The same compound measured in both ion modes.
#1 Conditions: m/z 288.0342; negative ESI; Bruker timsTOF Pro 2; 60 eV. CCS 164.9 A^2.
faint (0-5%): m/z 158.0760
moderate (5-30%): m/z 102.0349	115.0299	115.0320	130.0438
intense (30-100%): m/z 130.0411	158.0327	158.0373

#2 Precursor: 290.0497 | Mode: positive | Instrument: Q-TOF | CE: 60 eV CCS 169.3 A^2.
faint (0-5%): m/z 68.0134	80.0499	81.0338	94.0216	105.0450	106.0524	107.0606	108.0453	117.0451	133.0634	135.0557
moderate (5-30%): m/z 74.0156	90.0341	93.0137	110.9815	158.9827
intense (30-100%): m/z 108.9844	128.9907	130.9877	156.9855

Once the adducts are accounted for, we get 289.0415 from 288.0342 as [M-H]-, 289.0424 from 290.0497 as [M+H]+.
{"formula": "C14H9ClFN3O", "fragments": "from the [M-H]- precursor, 158.0373 C8H4N3O-; 130.0411 C7H4N3-; 115.0299 C7H3N2-; 102.0349 C7H4N-", "smiles": "O=C(Nc1ccc2cn[nH]c2c1)c1c(F)cccc1Cl"}
